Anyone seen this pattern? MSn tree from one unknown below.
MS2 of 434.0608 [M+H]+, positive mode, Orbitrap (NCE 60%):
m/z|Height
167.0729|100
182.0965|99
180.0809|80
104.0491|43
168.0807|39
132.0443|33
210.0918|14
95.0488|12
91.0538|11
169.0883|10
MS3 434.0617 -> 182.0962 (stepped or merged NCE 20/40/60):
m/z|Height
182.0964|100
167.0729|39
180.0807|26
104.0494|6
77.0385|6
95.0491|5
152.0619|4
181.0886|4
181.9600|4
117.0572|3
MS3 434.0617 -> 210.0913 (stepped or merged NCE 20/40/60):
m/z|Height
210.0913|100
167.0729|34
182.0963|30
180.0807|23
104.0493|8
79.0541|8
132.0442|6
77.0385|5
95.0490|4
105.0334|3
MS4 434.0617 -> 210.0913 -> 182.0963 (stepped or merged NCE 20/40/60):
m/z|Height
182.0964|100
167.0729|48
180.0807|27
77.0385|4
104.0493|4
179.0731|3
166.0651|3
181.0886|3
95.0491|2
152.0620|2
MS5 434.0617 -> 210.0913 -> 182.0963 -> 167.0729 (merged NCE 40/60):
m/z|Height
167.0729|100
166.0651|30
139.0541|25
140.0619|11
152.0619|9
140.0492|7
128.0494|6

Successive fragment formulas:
C21H17BrN5O+ -(C8H5BrN4O)-> C13H12N+
C21H17BrN5O+ -(C7H5BrN4)-> C14H12NO+ -(CO)-> C13H12N+ -(CH3)-> C12H9N+
Q: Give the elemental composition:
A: C21H16BrN5O
Q: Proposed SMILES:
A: O=C(Cn1nnnc1-c1ccc(Br)cc1)N(c1ccccc1)c1ccccc1
